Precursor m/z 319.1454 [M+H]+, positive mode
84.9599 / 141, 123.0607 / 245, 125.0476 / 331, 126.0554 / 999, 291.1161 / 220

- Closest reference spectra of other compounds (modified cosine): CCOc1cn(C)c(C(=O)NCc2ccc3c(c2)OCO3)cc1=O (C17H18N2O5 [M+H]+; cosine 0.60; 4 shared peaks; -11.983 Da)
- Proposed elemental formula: C17H19FN2O3
- Fragmentation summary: 126.0554 C6H8NO2+, 125.0476 C6H7NO2+, 123.0607 C8H8F+
- What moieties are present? amide, benzene ring, pyridine, aryl fluoride
- Structure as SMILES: CCOc1cn(C)c(C(=O)NCCc2ccc(F)cc2)cc1=O
- Which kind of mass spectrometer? Orbitrap ID-X
- Energy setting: 60% (normalized)
